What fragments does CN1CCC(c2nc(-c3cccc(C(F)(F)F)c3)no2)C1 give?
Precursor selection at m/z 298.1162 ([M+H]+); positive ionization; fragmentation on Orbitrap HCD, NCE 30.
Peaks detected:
44.0493 14 C2H6N+
55.0539 7 C4H7+
69.0331 13
82.0647 13 C5H8N+
84.0803 100 C5H10N+
112.0752 96
298.1158 39 C14H15F3N3O+
